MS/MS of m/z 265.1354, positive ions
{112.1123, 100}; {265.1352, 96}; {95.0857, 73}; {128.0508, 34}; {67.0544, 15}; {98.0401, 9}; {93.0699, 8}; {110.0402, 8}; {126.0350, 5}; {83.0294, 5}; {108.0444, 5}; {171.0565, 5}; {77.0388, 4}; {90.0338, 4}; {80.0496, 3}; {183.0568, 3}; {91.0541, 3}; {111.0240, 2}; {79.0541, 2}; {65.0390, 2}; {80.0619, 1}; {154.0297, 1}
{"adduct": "[M+H]+", "neutral_mass": "264.1274", "candidate_formulas": "C7H17FN8S (+0.1 ppm), C14H17FN2O2 (+2.7 ppm), C9H17F5N2O (+7.6 ppm), C7H14F2N8O (+8.6 ppm); 13 CHNOPSFCl formulas within 10 ppm", "formula": "C14H17FN2O2", "diagnostic_ions": "77.0388 = phenyl", "groups": "alcohol; benzene ring; aryl fluoride", "name": "1-{[(4-fluoro-1,3-benzoxazol-2-yl)amino]methyl}cyclohexan-1-ol", "smiles": "OC1(CNc2nc3c(F)cccc3o2)CCCCC1", "instrument": "Bruker timsTOF Pro 2", "collision_energy": "stepped 20/40/60 eV", "ccs": "160.1"}
